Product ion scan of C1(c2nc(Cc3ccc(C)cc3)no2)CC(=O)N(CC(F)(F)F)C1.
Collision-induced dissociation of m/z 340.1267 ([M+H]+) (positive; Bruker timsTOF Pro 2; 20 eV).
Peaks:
Short [below 5%]: 112.037 [C3H5F3N+]. Medium [5-30%]: 148.076	166.048 [C6H7F3NO+]	241.098 [C14H13N2O2+]	340.127 [C16H17F3N3O2+]. Tall [above 30% of base peak]: 105.070 [C8H9+]	147.092 [C9H11N2+]	201.102 [C12H13N2O+]	229.097 [C13H13N2O2+].
CCS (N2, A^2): 167.6
